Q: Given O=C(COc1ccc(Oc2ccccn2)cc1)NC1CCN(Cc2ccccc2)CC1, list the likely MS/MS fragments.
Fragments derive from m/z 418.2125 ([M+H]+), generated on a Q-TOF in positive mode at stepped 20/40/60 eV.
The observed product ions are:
418.2127 999 C25H28N3O3+
335.1391 32
200.0708 22 C12H10NO2+
174.1282 204 C12H16N+
91.0546 810 C7H7+
84.0810 20 C5H10N+
82.0655 90 C5H8N+
Collision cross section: 195.0
